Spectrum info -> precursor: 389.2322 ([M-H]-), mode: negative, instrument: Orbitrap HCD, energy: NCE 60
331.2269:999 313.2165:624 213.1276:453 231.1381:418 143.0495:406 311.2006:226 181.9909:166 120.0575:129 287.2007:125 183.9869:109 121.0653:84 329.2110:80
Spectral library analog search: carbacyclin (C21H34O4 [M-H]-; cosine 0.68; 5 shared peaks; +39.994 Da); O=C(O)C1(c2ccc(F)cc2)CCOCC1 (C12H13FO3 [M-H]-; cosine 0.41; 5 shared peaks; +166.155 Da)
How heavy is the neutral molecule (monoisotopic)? 390.2406
State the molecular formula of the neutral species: C23H34O5
Product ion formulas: 331.2269 C21H31O3-; 313.2165 C21H29O2-; 213.1276 C15H17O-
Predicted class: Benzene and substituted derivatives / Phenoxyacetic acid derivatives
SMILES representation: CCCCCC(O)CCC1C(O)CC2Cc3c(cccc3OCC(=O)O)CC21
Known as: Treprostinil
